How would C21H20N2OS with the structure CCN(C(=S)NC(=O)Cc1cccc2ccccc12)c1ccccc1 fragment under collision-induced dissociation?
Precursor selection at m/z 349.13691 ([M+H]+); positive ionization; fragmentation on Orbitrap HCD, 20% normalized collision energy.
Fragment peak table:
122.09625 (69, C8H12N+), 136.02144 (10, C7H6NS+), 141.06967 (9, C11H9+), 164.05268 (100, C9H10NS+), 181.07930 (19, C9H13N2S+), 349.13543 (18, C21H21N2OS+)
